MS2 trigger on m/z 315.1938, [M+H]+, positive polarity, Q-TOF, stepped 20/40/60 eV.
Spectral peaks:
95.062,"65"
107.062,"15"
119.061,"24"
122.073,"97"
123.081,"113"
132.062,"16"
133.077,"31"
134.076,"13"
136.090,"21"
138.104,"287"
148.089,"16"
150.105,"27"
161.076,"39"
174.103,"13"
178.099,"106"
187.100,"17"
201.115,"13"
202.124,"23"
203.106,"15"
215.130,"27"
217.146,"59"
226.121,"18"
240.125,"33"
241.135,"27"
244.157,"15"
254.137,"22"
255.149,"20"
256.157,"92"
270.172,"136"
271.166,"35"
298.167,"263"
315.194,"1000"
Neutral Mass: 314.1855
Precursor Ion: C16H23N6O+
Fragments: 298.167 C16H20N5O+; 270.172 C15H20N5+; 138.104 C7H12N3+
Neutral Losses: H3N (ammonia) to 298.167, CH3NO (formamide (or NH3 + CO)) to 270.172
Formula: C16H22N6O
Rdbe: 9
Groups: lactam; aniline nitrogen; pyrazole; pyrimidine
Smiles: CC(C)c1cc(NC2CCC(=O)NC2c2cnn(C)c2)ncn1
Name: (5R,6S)-6-(1-methyl-1H-pyrazol-4-yl)-5-{[6-(propan-2-yl)pyrimidin-4-yl]amino}piperidin-2-one
